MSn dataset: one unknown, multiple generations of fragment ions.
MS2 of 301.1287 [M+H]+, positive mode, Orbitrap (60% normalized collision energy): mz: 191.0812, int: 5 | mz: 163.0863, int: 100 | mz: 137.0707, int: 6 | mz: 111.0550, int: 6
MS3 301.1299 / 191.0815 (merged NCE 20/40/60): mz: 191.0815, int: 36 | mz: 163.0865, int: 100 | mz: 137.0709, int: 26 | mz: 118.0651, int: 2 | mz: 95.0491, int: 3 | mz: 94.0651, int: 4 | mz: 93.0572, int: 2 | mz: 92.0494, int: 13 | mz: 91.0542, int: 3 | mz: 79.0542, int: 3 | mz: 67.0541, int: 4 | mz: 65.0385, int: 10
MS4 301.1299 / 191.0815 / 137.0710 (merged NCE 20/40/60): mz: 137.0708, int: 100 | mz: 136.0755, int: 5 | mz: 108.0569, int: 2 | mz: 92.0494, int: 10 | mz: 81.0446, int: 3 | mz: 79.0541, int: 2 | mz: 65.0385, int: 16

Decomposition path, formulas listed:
C15H17N4O3+, minus C5H6N2O gives C10H11N2O2+, minus C3H2O gives C7H9N2O+
Q: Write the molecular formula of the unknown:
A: C15H16N4O3
Q: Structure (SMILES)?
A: n1cccc(O)c1NC(=O)C(C)n1nc2c(cc1=O)CCC2
